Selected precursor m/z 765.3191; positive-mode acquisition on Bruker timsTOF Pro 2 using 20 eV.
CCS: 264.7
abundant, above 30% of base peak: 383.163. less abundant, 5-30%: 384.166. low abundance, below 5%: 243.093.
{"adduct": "[2M+H]+", "formula": "C19H19FN6O2"}
